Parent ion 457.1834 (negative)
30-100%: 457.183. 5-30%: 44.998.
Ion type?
[M+Cl]-
Formulas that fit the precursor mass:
C14H28F2N10OS (+0.9 ppm), C22H32FN2O3P (+1.3 ppm), C13H27FN10O5 (-2.4 ppm), C19H34O10 (-2.8 ppm), C13H33ClF2N8OS (-3.5 ppm); 58 CHNOPSFCl formulas within 5 ppm
Determine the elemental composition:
C19H34O10
The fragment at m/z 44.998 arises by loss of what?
C18H33ClO8
What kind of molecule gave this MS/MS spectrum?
Fatty Acyls / Fatty acyl glycosides
functional_groups:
alcohol; glycoside
Structure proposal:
OC1C(OCC2OC(OC(C=C)CCCCC)C(O)C(O)C2O)OCC(O)C1O
Identify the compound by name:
1-Octen-3-yl primeveroside
Which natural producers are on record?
Sedum sarmentosum, Trifolium subterraneum and others
Instrument:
Orbitrap ID-X
Collision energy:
stepped or merged NCE 20/30/60
